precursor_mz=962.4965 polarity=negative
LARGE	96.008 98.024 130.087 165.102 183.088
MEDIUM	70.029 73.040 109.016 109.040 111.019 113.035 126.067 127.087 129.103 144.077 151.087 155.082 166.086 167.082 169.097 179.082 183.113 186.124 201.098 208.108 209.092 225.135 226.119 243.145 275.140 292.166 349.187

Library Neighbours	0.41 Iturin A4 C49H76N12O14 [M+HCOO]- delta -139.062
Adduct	[M-H]-
Formula	C43H69N11O14
Smiles	CC(C)CC(NC(=O)C(CC(N)=O)NC(=O)C(CC(C)C)NC(=O)C(CC(N)=O)NC(=O)C(C)NC(=O)CNC(=O)C(CO)NC(=O)C(CC(C)C)NC(=O)C(N)Cc1ccc(O)cc1)C(=O)O
Name	Carcinoembryonic Antigen CEA
Instrument	Orbitrap ID-X
Collision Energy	NCE 60%
